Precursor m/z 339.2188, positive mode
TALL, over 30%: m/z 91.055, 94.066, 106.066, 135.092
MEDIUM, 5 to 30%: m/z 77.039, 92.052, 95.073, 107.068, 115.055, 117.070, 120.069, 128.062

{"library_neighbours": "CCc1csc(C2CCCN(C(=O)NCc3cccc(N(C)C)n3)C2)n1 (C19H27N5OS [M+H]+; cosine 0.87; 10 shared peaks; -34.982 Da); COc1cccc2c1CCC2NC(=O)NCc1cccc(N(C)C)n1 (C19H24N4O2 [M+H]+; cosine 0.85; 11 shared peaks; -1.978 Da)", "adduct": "[M+H]+", "formula": "C20H26N4O", "diagnostic_ions": "91.055 = benzyl/tropylium; 77.039 = phenyl", "smiles": "CN(C)c1cccc(CNC(=O)N2CCC(Cc3ccccc3)C2)n1", "name": "3-benzyl-N-{[6-(dimethylamino)pyridin-2-yl]methyl}pyrrolidine-1-carboxamide", "instrument": "Bruker timsTOF Pro 2", "collision_energy": "60 eV", "ccs": "187.1"}
